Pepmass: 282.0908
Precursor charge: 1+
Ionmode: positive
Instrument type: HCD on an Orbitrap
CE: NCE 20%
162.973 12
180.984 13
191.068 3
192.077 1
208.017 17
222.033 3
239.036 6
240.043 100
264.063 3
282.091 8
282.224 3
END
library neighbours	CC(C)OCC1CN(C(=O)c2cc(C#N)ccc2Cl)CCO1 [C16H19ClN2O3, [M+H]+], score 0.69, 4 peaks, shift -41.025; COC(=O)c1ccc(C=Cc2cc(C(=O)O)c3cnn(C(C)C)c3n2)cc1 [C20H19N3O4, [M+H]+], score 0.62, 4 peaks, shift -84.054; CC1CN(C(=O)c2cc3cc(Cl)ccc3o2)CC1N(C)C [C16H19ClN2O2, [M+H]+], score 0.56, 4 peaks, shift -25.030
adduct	[M+H]+
formula	C12H15N3O3S
fragments	240.043 C9H10N3O3S+, 239.036 C9H9N3O3S+, 208.017 C8H6N3O2S+
class	Organoheterocyclic compounds / Benzimidazoles
name	Ricobendazole
smiles	CCC[S+]([O-])c1ccc2nc(NC(=O)OC)[nH]c2c1
